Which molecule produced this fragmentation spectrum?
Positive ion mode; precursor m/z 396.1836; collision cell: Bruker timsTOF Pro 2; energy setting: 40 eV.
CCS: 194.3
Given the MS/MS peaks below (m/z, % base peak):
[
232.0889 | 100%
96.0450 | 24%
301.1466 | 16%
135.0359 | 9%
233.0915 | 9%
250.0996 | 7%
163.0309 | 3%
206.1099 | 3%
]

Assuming [M+H]+, what neutral mass results? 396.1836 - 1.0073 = 395.1763 Da.
Formula: C21H22FN5O2, +1.4 ppm, RDBE 13 (one of 86 candidates at 10 ppm).
Sub-formulas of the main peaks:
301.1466 C16H18FN4O+, loss of C5H5NO
232.0889 C12H11FN3O+, loss of C9H12N2O
96.0450 C5H6NO+, loss of C16H17FN4O
Fragment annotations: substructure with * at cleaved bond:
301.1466 *C1CCN(C(=O)c2nc(CCC)n(-c3ccccc3F)n2)C1
232.0889 *C(=O)c1nc(CCC)n(-c2ccccc2F)n1
96.0450 *Oc1cccnc1
This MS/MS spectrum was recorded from C1CC(Oc2cccnc2)CN1C(=O)c1nc(CCC)n(-c2ccccc2F)n1, which has the formula C21H22FN5O2.
